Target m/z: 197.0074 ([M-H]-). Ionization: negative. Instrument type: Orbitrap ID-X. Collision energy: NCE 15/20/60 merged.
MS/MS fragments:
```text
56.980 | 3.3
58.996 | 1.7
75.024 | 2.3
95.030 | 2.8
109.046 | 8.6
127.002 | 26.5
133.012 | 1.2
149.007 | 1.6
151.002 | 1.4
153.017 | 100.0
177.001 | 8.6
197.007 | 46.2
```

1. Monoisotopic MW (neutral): 198.0151
2. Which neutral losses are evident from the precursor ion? FH (hydrogen fluoride) to 177.001, CO2 (carbon dioxide) to 153.017
3. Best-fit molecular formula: C9H7FO2S
4. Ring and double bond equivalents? 6
5. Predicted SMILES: O=C(O)C1Cc2c(F)cccc2S1
